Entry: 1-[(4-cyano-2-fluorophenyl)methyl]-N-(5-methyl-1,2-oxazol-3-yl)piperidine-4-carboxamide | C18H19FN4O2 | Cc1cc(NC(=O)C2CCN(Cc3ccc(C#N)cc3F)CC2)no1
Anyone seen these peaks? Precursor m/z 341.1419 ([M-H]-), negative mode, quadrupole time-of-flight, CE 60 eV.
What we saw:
95.0244=3
96.0328=100
97.0402=20
100.0193=17
134.0382=6
150.0661=42
155.0489=4
164.0821=43
164.0860=11
169.0442=4
285.1126=6
285.1180=3
